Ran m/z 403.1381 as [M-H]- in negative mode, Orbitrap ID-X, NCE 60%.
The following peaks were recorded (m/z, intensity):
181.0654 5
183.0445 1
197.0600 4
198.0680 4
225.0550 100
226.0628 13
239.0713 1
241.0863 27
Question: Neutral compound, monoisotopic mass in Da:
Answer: 404.1471
Question: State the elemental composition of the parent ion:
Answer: C21H23O8-
Question: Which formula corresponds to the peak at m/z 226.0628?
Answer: C14H10O3-
Question: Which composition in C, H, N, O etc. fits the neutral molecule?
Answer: C21H24O8
Question: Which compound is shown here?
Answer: Pinostilbenoside
Question: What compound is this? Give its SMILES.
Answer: COc1cc(O)cc(C=Cc2ccc(OC3OC(CO)C(O)C(O)C3O)cc2)c1
